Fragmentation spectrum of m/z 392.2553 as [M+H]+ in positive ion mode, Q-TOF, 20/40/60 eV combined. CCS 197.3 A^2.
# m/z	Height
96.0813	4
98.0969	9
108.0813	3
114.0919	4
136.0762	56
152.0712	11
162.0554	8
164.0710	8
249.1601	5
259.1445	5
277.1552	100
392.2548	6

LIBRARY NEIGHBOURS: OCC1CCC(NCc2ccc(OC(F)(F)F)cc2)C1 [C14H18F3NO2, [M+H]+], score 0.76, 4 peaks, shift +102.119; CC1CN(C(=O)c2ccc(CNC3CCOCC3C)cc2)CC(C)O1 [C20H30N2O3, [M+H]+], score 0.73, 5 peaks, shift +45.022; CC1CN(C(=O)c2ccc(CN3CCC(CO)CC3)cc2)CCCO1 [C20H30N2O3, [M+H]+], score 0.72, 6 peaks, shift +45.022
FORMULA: C21H33N3O4
SMILES: Cc1cn(C)c(CC(=O)N2CCCC(C)(O)C2)c1C(=O)N1CCCC(C)(O)C1
